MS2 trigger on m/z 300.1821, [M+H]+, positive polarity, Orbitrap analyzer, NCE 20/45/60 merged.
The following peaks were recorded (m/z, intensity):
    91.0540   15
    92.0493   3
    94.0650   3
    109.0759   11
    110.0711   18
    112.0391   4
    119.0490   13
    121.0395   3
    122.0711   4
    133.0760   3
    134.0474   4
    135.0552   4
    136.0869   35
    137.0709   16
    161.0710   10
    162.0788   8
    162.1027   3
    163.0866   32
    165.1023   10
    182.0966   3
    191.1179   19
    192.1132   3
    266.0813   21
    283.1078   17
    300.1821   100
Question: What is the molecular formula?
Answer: C16H21N5O
Question: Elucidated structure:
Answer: c1(C)cc(N2CCN(c3ncccc3OCC)CC2)ncn1
